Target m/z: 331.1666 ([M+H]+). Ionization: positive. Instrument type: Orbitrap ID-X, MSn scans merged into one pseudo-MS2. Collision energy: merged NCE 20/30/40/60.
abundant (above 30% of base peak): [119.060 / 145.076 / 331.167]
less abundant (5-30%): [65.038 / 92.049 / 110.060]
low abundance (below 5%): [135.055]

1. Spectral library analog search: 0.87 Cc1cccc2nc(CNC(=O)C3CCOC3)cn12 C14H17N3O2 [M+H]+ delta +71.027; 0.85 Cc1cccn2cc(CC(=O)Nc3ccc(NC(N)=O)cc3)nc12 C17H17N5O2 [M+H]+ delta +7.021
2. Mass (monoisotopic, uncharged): 330.1593
3. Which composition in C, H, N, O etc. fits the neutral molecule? C19H18N6
4. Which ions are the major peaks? 145.076 C9H9N2+, 119.060 C7H7N2+
5. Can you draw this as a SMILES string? Cc1ccc2nc(CNc3cc(-c4ccccn4)nc(C)n3)cn2c1
